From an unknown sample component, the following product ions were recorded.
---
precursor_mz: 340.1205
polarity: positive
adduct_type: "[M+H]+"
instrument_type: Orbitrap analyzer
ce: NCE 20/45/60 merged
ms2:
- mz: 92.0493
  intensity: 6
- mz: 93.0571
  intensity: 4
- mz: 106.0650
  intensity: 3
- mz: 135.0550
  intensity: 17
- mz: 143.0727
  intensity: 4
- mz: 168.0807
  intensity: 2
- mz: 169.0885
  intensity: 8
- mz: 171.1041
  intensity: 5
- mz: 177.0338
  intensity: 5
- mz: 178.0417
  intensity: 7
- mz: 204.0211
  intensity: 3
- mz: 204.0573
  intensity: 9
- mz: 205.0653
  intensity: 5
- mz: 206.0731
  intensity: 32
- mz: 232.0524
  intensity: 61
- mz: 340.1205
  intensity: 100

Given [M+H]+, one obtains M = 340.1205 - 1.0073 = 339.1132 Da.
Formula: C19H18ClN3O, -1.8 ppm, RDBE 12 (one of 32 candidates at 5 ppm).
Fragment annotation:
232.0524 C13H11ClNO+, loss of C6H8N2
206.0731 C12H13ClN+, loss of C7H6N2O
204.0573 C12H11ClN+, loss of C7H8N2O
169.0885 C12H11N+, loss of C7H8ClN2O
135.0550 C7H7N2O+, loss of C12H12ClN
Output: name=4-(4-CHLOROPHENYL)-1-ETHYL-N-[(PYRIDIN-3-YL)METHYL]-1H-PYRROLE-2-CARBOXAMIDE; formula=C19H18ClN3O; smiles=CCn1cc(-c2ccc(Cl)cc2)cc1C(=O)NCc1cccnc1
